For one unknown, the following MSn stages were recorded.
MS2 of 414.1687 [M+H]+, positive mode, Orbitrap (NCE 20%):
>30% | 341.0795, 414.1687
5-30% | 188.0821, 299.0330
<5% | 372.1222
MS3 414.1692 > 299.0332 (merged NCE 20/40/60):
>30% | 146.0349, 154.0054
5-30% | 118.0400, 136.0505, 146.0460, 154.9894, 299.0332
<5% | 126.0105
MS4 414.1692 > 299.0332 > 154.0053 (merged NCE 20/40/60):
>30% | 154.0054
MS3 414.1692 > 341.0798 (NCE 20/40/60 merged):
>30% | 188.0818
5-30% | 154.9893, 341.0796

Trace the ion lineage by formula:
C21H25ClN5O2+ -(C7H17N)-> C14H8ClN4O2+ -(C7H3N3O)-> C7H5ClNO+
C21H25ClN5O2+ -(C4H11N)-> C17H14ClN4O2+
{"formula": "C21H24ClN5O2", "smiles": "CC(C)CNC(=O)c1ccc(NC(=O)c2cnc3c(cnn3C(C)C)c2)cc1Cl", "name": "N-{3-chloro-4-[(2-methylpropyl)carbamoyl]phenyl}-1-(propan-2-yl)-1H-pyrazolo[3,4-b]pyridine-5-carboxamide"}
